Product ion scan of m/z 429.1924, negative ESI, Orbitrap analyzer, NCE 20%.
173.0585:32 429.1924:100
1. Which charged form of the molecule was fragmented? [M-H]-
2. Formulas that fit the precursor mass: C25H26N4O3 (-1.9 ppm), C14H28F2N6O7 (+2.1 ppm), C18H39O5PS2 (+4.7 ppm), C22H36Cl2N2S (+4.8 ppm); 73 CHNOPSFCl formulas within 5 ppm
3. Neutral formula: C25H26N4O3
4. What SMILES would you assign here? CC(=O)Nc1ccc(-c2noc(C3CCN(C(=O)C4(c5ccccc5)CC4)CC3)n2)cc1
5. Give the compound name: N-(4-{5-[1-(1-PHENYLCYCLOPROPANECARBONYL)PIPERIDIN-4-YL]-1,2,4-OXADIAZOL-3-YL}PHENYL)ACETAMIDE
